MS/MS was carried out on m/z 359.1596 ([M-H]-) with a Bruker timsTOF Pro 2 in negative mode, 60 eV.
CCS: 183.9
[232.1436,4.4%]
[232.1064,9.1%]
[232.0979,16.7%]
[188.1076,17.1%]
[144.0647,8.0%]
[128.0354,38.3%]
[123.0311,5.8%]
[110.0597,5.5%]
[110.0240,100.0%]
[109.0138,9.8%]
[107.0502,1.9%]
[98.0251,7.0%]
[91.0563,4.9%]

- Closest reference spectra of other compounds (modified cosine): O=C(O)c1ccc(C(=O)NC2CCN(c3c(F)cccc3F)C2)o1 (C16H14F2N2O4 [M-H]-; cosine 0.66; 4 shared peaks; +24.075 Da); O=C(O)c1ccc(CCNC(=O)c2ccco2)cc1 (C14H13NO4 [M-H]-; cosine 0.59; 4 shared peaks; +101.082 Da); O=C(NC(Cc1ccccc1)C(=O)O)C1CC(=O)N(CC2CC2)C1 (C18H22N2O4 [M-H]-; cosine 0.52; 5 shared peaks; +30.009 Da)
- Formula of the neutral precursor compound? C19H24N2O5
- Compound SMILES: O=C(O)CC1CN(C(=O)C2CC(=O)N(CCc3ccccc3)C2)CCO1
- Chemical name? 2-{4-[5-oxo-1-(2-phenylethyl)pyrrolidine-3-carbonyl]morpholin-2-yl}acetic acid
